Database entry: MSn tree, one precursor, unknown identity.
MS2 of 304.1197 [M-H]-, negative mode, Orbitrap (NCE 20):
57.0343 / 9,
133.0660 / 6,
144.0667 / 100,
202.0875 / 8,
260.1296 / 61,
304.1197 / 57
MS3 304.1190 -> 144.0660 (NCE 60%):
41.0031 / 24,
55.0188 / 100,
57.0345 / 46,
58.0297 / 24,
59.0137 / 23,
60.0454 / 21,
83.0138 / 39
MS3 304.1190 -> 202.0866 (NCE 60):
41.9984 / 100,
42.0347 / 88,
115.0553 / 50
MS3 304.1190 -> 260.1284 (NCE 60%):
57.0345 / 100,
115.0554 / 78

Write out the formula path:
C16H18NO5- -(C10H8O2)-> C6H10NO3-
C16H18NO5- -(C4H6O3)-> C12H12NO2-
C16H18NO5- -(CO2)-> C15H18NO3-
{"formula": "C16H19NO5", "smiles": "O=C(O)CC1COCCN1C(=O)C1OCCc2ccccc21"}
